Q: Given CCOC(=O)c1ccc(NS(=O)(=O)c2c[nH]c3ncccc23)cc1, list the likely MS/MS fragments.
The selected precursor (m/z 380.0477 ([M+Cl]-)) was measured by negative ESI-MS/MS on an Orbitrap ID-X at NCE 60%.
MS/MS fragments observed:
abundant (>30%)	117.0452
less abundant (5-30%)	163.0631,316.0382,132.0325,236.0555,134.0237
low abundance (<5%)	272.0498
